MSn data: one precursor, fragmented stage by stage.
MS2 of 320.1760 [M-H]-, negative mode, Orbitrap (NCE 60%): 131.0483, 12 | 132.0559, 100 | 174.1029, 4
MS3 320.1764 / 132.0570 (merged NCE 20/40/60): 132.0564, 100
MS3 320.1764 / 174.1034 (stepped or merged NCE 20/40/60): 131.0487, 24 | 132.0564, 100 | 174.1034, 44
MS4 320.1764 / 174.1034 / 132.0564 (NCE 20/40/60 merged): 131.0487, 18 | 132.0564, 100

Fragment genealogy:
C20H22N3O-, minus C13H16O gives C7H6N3-
C20H22N3O-, minus C10H10O gives C10H12N3-, minus C3H6 gives C7H6N3-
1. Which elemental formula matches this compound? C20H23N3O
2. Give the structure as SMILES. C=CCc1cccc(CNc2nc3ccccc3n2CCC)c1O
